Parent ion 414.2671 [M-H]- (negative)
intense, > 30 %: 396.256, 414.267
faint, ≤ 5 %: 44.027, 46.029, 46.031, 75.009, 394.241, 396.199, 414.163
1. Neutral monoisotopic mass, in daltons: 415.2723
2. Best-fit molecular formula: C25H37NO4
3. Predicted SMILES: OCc1cc(C(O)CNCCCCCCOCCCCc2ccccc2)ccc1O
4. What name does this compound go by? salmeterol
5. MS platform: Orbitrap ID-X
6. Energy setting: 20% (normalized)
